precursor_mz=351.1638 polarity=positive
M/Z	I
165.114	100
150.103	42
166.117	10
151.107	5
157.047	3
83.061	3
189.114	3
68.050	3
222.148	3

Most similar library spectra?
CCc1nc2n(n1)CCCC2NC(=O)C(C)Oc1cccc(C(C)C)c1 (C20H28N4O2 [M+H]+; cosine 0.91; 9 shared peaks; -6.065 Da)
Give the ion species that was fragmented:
[M+H]+
What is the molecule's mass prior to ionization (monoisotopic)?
350.1554
Formulas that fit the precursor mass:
C19H24ClFN2O (+1.2 ppm), C17H20F2N4O2 (+3.1 ppm), C19H27ClN2S (-5.2 ppm), C14H24F2N4O2S (-6.5 ppm); 57 CHNOPSFCl formulas within 10 ppm
Neutral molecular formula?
C17H20F2N4O2
Ion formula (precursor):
C17H21F2N4O2+
In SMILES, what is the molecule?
CCc1nc2n(n1)CCCC2NC(=O)C(C)Oc1ccc(F)c(F)c1
Which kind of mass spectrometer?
Bruker timsTOF Pro 2
Collision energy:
40 eV
Collision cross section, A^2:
184.7
